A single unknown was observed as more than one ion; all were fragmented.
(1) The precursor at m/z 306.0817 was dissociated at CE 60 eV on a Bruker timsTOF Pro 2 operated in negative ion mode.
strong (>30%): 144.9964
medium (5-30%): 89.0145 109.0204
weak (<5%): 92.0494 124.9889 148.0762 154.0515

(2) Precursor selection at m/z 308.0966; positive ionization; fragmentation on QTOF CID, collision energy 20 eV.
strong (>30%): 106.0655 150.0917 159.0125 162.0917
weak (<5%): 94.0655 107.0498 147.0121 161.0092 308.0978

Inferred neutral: 307.0890 from 306.0817 as [M-H]-, 307.0893 from 308.0966 as [M+H]+
Formula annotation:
C15H15ClFN3O
Assign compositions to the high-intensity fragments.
from the [M+H]+ precursor, 162.0917 C10H12NO+; 159.0125 C6H5ClFN2+; 150.0917 C9H12NO+; 106.0655 C7H8N+
What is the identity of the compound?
4-{[(5-chloro-3-fluoropyridin-2-yl)amino]methyl}-N-ethylbenzamide
Which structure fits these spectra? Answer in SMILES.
CCNC(=O)c1ccc(CNc2ncc(Cl)cc2F)cc1
